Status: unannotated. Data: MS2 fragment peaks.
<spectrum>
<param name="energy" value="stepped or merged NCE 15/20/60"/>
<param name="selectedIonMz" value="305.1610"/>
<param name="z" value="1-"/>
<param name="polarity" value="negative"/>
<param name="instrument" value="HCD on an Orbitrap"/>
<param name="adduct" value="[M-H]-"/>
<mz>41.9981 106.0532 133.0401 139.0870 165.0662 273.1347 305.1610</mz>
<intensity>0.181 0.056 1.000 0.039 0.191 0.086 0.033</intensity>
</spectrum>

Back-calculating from [M-H]-, 305.1610 + 1.0073 yields a neutral mass of 306.1683 Da.
The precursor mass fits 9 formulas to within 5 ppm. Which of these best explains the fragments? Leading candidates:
C10H23ClN8O -0.2 ppm, 18%
C9H23N8O2P +0.4 ppm, 30%
C15H22N4O3 -3.0 ppm, 100%
C15H22N4O3 explains the most fragment signal, so it is taken as the formula (-3.0 ppm, 7 rings plus double bonds).
Going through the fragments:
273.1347 C14H17N4O2-, loss of methanol (CH4O)
165.0662 C8H9N2O2-, loss of C7H12N2O
139.0870 C7H11N2O-, loss of C8H10N2O2
133.0401 C7H5N2O-, loss of C8H16N2O2
106.0532 C6H6N2-, loss of C9H15N2O3
41.9981 CNO-, loss of C14H21N3O2; cyanate
Candidate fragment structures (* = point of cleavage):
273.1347 *C(=O)Nc1cccc(NC(=O)NCC2(NC)CCC2)c1
165.0662 *Nc1cccc(NC(=O)OC)c1
139.0870 *C(=O)NCC1(NC)CCC1
106.0532 *Nc1cccc(N*)c1
Formula C15H22N4O3 - structure CNC1(CNC(=O)Nc2cccc(NC(=O)OC)c2)CCC1.
